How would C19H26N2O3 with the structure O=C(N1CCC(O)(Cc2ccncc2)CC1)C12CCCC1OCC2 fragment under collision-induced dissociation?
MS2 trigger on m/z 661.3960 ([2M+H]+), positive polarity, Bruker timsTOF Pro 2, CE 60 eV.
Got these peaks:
strong (>30%): 331.2019 [C19H27N2O3+] 313.1916 [C19H25N2O2+]
medium (5-30%): 94.0659 [C6H8N+] 139.0748 [C8H11O2+]
weak (<5%): 175.1235 [C11H15N2+] 176.1312 [C11H16N2+] 191.1394
